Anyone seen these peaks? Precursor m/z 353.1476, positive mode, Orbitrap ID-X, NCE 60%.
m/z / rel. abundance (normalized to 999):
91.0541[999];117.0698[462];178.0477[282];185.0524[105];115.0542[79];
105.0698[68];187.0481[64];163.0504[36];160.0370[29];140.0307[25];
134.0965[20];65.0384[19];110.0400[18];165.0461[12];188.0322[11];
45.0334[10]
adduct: [M+H]+
formula: C18H19F3N2O2
smiles: COCC(Cc1ccccc1)NC(=O)Cc1cccc(C(F)(F)F)n1
